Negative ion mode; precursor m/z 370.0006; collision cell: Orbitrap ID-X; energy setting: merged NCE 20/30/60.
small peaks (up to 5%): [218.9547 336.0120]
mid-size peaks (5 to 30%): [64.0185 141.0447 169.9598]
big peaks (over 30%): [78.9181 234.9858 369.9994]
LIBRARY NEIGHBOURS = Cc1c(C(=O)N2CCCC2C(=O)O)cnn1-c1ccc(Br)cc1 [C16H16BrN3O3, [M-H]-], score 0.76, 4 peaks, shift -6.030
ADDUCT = [M-H]-
FORMULA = C17H14BrN3S
FRAGMENTS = 234.9858 C10H8BrN2-, 218.9547 C9H4BrN2-, 78.9181 Br-, 64.0185 C4H2N-
RDBE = 12
SMILES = Cc1c(C(=S)Nc2ccccc2)cnn1-c1ccc(Br)cc1
